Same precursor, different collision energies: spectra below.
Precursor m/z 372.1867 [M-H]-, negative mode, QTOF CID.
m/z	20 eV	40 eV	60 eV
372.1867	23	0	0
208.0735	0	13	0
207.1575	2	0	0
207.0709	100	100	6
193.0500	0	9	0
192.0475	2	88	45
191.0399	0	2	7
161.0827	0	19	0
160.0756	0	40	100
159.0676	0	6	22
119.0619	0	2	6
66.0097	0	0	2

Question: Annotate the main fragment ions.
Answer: 207.0709 C9H11N4S-, 161.0827 C8H9N4-, 159.0676 C8H7N4-
Question: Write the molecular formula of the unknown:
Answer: C19H27N5OS
Question: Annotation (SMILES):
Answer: CSc1nc2nc(C)c(CC(=O)NC(C)C3CC4CCC3C4)c(C)n2n1
